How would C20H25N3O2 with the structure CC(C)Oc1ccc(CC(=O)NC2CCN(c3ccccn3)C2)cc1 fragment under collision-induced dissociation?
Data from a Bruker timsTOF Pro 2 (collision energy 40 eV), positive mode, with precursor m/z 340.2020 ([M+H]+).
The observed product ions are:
HIGH, 30-100%: 164.1185 [C9H14N3+], 147.0920 [C9H11N2+], 107.0496 [C7H7O+]
MID, 5-30%: 119.0608 [C7H7N2+]
LOW, 0-5%: 145.0762 [C9H9N2+], 136.0874 [C7H10N3+], 132.0686 [C8H8N2+], 78.0344 [C5H4N+], 77.0392 [C6H5+]
